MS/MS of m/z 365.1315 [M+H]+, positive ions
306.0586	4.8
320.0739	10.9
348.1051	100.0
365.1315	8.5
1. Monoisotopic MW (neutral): 364.1245
2. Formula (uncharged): C21H20N2O2S
3. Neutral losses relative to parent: H3N (ammonia) to 348.1051
4. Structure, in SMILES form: c12[nH]c(=O)c3sccc3c1c(-c1ccc(C(C)CN)cc1)c(O)cc2C
5. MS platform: Orbitrap ID-X
6. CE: 20% (normalized)
